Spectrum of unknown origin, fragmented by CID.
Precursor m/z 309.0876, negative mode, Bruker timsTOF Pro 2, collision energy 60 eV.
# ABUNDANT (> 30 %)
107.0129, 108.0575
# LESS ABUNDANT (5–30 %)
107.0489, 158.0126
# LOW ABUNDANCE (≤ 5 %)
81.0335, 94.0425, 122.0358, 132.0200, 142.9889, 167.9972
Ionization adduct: [M-H]-. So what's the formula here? C12H15ClN6O2. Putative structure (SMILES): COc1ncc(Cl)c(NCC2CCC(c3ncn[nH]3)O2)n1. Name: 5-chloro-2-methoxy-N-{[(2R,5S)-5-(1H-1,2,4-triazol-5-yl)oxolan-2-yl]methyl}pyrimidin-4-amine.
